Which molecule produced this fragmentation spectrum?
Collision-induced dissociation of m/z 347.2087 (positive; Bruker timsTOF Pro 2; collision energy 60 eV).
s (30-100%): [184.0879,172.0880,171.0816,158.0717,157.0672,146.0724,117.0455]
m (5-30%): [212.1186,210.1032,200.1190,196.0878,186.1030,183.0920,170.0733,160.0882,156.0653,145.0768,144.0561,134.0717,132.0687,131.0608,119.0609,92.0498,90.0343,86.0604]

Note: [M+H]+ assumed; M = 347.2087 - 1.0073 = 346.2014 Da.
Q: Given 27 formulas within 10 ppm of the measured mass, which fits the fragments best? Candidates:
C18H26N4O3 +2.7 ppm, 93%
C16H23FN8 -4.5 ppm, 87%
C18H26F4N2 -5.2 ppm, 50%
C23H26N2O -8.9 ppm, 81%
Evidence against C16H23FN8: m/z 156.0653 is matched only by C7H10NO3+ from C18H26N4O3.
Formula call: C18H26N4O3 | +2.7 ppm | RDBE 8
The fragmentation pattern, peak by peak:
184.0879 C11H10N3+, loss of C7H17NO3
172.0880 C10H10N3+, loss of C8H17NO3
158.0717 C9H8N3+, loss of C9H19NO3
146.0724 C8H8N3+, loss of C10H19NO3
117.0455 C7H5N2+, loss of C11H22N2O3
Putative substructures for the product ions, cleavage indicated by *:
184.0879 *N(CC(*)(C)C)c1nccc(C)c1C#N
158.0717 *CN(C*)c1nccc(C)c1C#N
117.0455 *c1nccc(C)c1C#N
Best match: Cc1ccnc(N2CC(COCC(=O)N(C)C)OC(C)(C)C2)c1C#N [C18H26N4O3]
